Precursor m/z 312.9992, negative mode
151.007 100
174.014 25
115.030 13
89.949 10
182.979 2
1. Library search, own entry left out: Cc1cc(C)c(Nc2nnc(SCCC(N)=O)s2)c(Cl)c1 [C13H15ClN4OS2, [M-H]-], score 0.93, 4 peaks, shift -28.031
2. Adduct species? [M-H]-
3. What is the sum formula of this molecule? C11H11ClN4OS2
4. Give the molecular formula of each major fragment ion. 174.014 C8H4N3S-
5. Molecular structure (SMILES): NC(=O)CCSc1nnc(Nc2ccccc2Cl)s1
6. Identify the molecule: 3-({5-[(2-chlorophenyl)amino]-1,3,4-thiadiazol-2-yl}sulfanyl)propanamide
7. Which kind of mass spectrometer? Bruker timsTOF Pro 2
8. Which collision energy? 40 eV
9. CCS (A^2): 166.8
